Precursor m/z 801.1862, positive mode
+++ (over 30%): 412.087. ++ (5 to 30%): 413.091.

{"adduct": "[2M+Na]+", "formula": "C17H19N5O2S2", "fragments": "412.087 C17H19N5NaO2S2+", "instrument": "Bruker timsTOF Pro 2", "collision_energy": "60 eV", "ccs": "258.4"}
